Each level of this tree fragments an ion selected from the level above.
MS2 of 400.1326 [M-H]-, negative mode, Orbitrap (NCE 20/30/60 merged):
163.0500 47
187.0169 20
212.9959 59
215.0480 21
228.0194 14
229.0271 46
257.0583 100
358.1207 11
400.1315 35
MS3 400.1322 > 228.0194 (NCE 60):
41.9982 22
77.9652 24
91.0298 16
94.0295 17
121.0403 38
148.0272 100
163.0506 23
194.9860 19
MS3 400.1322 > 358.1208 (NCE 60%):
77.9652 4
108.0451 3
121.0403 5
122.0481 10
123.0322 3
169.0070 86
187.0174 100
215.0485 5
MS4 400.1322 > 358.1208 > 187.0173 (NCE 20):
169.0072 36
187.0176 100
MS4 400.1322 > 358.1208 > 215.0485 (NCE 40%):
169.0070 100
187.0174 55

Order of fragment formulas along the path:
C20H22N3O4S- -(C2H2O)-> C18H20N3O3S- -(C10H9N)-> C8H11N2O3S-
formula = C20H23N3O4S
smiles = C(C)Oc1ccc(NC(C)=O)cc1S(=O)(=O)NCCc1c[nH]c2ccccc12
